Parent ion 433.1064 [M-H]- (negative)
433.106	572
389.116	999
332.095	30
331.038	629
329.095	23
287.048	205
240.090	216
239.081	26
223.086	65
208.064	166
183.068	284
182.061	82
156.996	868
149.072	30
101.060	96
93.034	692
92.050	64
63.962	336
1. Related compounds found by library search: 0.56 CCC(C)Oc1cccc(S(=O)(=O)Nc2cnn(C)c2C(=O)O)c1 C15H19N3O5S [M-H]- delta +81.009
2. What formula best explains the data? C20H22N2O7S
3. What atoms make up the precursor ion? C20H21N2O7S-
4. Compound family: Benzene and substituted derivatives / Benzoic acids and derivatives
5. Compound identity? Sivelestat
6. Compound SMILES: CC(C)(C)C(=O)Oc1ccc(S(=O)(=O)Nc2ccccc2C(=O)NCC(=O)O)cc1
7. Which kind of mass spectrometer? Orbitrap ID-X, MSn scans merged into one pseudo-MS2
8. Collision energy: stepped or merged NCE 20/30/40/60
